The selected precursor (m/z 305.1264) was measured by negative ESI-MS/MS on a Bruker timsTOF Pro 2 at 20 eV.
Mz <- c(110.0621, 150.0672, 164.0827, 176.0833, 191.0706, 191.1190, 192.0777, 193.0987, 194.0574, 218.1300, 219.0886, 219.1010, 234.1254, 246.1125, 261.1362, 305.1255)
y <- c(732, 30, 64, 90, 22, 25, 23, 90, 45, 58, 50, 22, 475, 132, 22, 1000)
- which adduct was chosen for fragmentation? [M-H]-
- Chemical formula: C14H18N4O4
- Enter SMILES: n1(C(C)(C)C(=O)O)cc(NC(=O)c2cc(C(C)C)on2)cn1
- Known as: 2-methyl-2-{4-[5-(propan-2-yl)-1,2-oxazole-3-amido]-1H-pyrazol-1-yl}propanoic acid
